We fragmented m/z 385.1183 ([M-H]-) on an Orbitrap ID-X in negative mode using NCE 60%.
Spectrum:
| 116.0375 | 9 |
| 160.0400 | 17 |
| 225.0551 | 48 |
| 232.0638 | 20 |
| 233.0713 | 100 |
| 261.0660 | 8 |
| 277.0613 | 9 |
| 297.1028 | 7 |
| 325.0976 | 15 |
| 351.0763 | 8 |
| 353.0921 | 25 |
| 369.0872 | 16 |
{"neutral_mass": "386.1267", "precursor_ion": "C23H17N2O4-", "fragments": "353.0921 C22H13N2O3-, 233.0713 C15H9N2O-, 232.0638 C15H8N2O-", "neutral_losses": "CH4O (methanol) to 353.0921", "formula": "C23H18N2O4", "groups": "phenol; methoxy; benzene ring; pyrimidine", "smiles": "COc1ccccc1-n1c(C=Cc2ccc(O)c(O)c2)nc2ccccc2c1=O"}
